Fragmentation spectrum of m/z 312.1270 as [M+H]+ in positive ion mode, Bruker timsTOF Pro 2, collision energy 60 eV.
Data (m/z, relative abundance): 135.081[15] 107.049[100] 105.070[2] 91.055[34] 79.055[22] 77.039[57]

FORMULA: C15H21NO4S
SMILES: CCOc1cccc(CNC(=O)C2CCCCS2(=O)=O)c1
